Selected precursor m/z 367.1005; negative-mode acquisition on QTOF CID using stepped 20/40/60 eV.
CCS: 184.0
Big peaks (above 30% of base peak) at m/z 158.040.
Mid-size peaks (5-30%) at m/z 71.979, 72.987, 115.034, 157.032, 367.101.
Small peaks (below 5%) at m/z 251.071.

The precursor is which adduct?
[M-H]-
Neutral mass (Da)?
368.1074
From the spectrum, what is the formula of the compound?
C16H21ClN4O2S
Assign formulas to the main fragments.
158.040 C5H8N3OS-
Can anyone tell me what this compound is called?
N-(2-chlorophenyl)-2-[(5-hydroxy-4-propyl-4H-1,2,4-triazol-3-yl)sulfanyl]-3-methylbutanamide
Any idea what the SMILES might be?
CCCn1c(O)nnc1SC(C(=O)Nc1ccccc1Cl)C(C)C
